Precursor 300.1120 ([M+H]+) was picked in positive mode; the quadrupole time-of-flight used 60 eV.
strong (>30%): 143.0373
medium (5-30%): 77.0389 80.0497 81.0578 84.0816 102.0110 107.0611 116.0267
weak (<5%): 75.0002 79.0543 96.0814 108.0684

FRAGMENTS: 143.0373 C6H8ClN2+, 81.0578 C5H7N+, 80.0497 C5H6N+
FORMULA: C13H18ClN3O3
RDBE: 6
GROUPS: carboxylic acid; amide; pyrazole; aryl chloride
SMILES: C1CCC(NC(=O)Cn2nc(C)c(Cl)c2C)(C(=O)O)C1
